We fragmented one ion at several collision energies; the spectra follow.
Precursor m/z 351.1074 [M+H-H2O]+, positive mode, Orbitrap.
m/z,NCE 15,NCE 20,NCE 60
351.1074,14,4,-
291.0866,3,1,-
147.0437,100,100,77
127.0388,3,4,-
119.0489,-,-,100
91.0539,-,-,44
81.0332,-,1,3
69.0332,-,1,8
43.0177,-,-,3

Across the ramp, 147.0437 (C9H7O2+) is the base peak at the low end and 119.0489 (C8H7O+) at the high end.
FORMULA: C17H20O9
CLASS: Hydroxycinnamic acids and derivatives
SMILES: CC(=O)OC1C(O)C(CO)OC(O)C1OC(=O)C=Cc1ccc(O)cc1
